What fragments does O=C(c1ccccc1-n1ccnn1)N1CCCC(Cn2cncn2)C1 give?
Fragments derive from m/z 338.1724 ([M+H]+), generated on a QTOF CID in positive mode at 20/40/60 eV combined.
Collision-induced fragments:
# DOMINANT (> 30 %)
310.167, 116.050 [C8H6N+], 144.045 [C9H6NO+], 338.173 [C17H20N7O+]
# INTERMEDIATE (5–30 %)
146.061 [C9H8NO+], 193.109 [C9H13N4O+], 172.051 [C9H6N3O+], 89.039 [C7H5+], 241.134, 213.078 [C11H9N4O+], 104.027 [C5H2N3+], 81.070 [C6H9+]
